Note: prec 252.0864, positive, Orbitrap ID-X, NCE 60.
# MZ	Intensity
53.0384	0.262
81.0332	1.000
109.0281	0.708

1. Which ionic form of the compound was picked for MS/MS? [M+NH4]+
2. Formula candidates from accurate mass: C12H10O5 (-1.1 ppm), C13H11FOS (+4.7 ppm), C13H14S2 (-4.8 ppm); 9 CHNOPSFCl formulas within 5 ppm
3. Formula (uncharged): C12H10O5
4. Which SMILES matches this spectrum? O=Cc1ccc(COCc2ccc(C=O)o2)o1
5. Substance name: Cirsiumaldehyde
